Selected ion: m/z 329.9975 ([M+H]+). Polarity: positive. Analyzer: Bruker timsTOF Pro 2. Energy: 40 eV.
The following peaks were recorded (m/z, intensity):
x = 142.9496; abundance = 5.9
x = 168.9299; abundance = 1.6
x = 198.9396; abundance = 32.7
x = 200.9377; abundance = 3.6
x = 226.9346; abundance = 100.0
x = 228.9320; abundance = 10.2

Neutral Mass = 328.9899
Precursor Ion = C12H13BrNO5+
Fragments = 226.9346 C8H4BrO3+; 198.9396 C7H4BrO2+; 142.9496 C5H4Br+
Formula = C12H12BrNO5
Rdbe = 7
Groups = carboxylic acid, amide, benzene ring, aryl bromide
Smiles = CC(CC(=O)O)NC(=O)c1cc2c(cc1Br)OCO2
